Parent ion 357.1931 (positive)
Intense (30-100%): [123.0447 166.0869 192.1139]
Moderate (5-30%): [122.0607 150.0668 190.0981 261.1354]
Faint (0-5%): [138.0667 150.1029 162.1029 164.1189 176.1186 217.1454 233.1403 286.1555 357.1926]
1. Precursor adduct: [M+H]+
2. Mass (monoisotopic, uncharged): 356.1848
3. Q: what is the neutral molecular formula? C19H24N4O3
4. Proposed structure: O=C(c1ccc(CC)o1)N1CCOC(c2ccnc(N3CCCC3)n2)C1
5. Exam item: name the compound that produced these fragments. 4-(5-ethylfuran-2-carbonyl)-2-[2-(pyrrolidin-1-yl)pyrimidin-4-yl]morpholine
6. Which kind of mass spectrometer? Bruker timsTOF Pro 2
7. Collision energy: 40 eV
8. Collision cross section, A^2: 189.5
